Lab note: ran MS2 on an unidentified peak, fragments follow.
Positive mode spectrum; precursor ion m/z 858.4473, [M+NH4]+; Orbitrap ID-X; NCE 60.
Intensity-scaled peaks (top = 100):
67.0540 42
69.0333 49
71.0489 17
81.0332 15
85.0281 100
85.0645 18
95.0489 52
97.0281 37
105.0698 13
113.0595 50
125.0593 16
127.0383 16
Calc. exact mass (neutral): 840.4144
Elemental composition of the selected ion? C42H68NO17+
Interpreted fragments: 113.0595 C6H9O2+, 95.0489 C6H7O+, 85.0281 C4H5O2+
Ion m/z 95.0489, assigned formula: C6H7O+
Loss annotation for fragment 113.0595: C36H59NO15
Molecular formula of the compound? C42H64O17
What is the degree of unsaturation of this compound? 11
What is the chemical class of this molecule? Organic oxygen compounds > Organooxygen compounds > Carbohydrates and carbohydrate conjugates
Where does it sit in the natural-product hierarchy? Terpenoids; Steroids; Cardenolides
Can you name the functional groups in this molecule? lactone, ketone, alcohol, methoxy, glycoside
Propose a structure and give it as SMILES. COC1CC(OC2CCC3(C)C(CCC45CCC(C6=CC(=O)OC6)C(C)(CCC43)C5=O)C2)OC(C)C1OC1OC(COC2OC(CO)C(O)C(O)C2O)C(O)C(O)C1O
